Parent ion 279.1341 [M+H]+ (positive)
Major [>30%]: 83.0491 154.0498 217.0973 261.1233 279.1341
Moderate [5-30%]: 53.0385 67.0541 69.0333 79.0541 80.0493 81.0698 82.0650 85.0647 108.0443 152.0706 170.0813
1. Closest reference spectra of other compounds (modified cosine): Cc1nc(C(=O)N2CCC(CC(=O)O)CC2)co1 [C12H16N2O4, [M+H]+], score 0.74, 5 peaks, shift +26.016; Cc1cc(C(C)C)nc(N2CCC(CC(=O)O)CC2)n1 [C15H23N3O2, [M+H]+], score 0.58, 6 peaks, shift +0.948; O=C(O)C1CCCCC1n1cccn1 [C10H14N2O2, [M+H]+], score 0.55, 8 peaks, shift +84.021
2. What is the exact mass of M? 278.1267
3. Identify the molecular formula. C14H18N2O4
4. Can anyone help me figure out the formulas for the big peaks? 261.1233 C14H17N2O3+; 217.0973 C12H13N2O2+; 154.0498 C7H8NO3+; 85.0647 C5H9O+; 83.0491 C5H7O+; 82.0650 C5H8N+; 81.0698 C6H9+; 69.0333 C4H5O+
5. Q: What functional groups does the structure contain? carboxylic acid, amide, piperidine
6. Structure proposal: O=C(O)CC1CCN(C(=O)c2cc(C3CC3)on2)CC1
7. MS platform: Orbitrap ID-X
8. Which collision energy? merged NCE 15/20/60
